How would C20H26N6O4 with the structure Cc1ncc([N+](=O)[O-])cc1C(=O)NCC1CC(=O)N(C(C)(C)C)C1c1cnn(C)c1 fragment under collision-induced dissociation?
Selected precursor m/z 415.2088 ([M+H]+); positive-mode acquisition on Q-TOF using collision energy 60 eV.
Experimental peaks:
<pre>
83.0613|0.14
92.0500|0.13
93.0574|0.07
94.0658|0.12
95.0610|0.17
96.0450|0.09
104.0501|0.12
106.0656|0.31
116.0498|0.09
119.0611|0.20
121.0766|0.67
133.0766|1.00
135.0920|0.16
137.0354|0.22
149.0718|0.13
150.1029|0.08
161.0718|0.55
165.0299|0.15
178.0979|0.13
</pre>
